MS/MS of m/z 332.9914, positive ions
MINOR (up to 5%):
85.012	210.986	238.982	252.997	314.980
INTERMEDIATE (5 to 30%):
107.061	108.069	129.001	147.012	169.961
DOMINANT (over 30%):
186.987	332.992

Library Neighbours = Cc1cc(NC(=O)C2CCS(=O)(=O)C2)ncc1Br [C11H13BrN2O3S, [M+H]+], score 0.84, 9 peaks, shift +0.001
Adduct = [M+H]+
Formula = C11H13BrN2O3S
Smiles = Cc1cnc(NC(=O)C2CCS(=O)(=O)C2)c(Br)c1
Instrument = Bruker timsTOF Pro 2
Collision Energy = stepped 20/40/60 eV
Ccs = 161.1
